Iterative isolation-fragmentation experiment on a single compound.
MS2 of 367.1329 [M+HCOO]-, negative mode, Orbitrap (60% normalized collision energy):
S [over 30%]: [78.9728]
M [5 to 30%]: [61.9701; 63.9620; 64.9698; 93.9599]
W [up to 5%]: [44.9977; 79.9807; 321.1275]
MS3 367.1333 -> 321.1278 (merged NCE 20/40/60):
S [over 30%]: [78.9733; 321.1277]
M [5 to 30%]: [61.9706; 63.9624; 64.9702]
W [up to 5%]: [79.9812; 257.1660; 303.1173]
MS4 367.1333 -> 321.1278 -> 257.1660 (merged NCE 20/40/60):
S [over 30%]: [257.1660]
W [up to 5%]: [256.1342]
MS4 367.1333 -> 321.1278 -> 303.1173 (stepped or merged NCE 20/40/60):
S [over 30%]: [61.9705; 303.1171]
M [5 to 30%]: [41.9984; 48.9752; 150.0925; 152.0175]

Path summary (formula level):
C17H23N2O5S- -(CH2O2)-> C16H21N2O3S- -(H2O)-> C16H19N2O2S-
FORMULA	C16H22N2O3S
SMILES	NS(=O)(=O)Cc1cccc(C(=O)NC2CC23CCCCC3)c1
